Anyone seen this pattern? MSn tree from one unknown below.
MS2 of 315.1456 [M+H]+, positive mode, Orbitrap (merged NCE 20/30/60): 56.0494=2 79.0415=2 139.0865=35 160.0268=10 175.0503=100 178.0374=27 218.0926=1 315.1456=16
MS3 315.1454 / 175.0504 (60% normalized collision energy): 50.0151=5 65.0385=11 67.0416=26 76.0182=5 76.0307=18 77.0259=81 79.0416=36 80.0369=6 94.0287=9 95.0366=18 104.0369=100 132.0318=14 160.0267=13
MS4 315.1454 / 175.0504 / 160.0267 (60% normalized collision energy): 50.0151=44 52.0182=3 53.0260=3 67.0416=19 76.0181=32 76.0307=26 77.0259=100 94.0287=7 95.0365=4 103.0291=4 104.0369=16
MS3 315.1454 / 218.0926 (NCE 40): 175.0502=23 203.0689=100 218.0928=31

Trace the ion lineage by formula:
C16H19N4O3+, minus C7H12N2O gives C9H7N2O2+, minus CH3 gives C8H4N2O2+
C16H19N4O3+, minus C5H7NO gives C11H12N3O2+
FORMULA: C16H18N4O3
SMILES: COc1cccn2ncc(C(=O)N3CCN(C4CC4)C(=O)C3)c12
